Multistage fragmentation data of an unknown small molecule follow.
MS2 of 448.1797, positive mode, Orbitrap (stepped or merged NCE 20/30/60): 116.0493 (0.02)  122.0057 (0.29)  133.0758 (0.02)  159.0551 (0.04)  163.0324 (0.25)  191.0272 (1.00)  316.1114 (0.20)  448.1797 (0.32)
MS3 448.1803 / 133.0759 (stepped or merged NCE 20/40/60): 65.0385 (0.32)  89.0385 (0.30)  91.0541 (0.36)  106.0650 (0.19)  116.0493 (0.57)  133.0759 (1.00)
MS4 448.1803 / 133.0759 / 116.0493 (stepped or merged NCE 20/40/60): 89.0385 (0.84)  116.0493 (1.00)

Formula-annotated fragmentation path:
C24H26N5O2S+, minus C16H17N3O2S gives C8H9N2+, minus H3N gives C8H6N+
1. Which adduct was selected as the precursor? [M+H]+
2. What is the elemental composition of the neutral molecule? C24H25N5O2S
3. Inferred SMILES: Cc1ccccc1-c1noc(CC2CCCN(C(=O)c3cc(-c4cccs4)nn3C)C2)n1
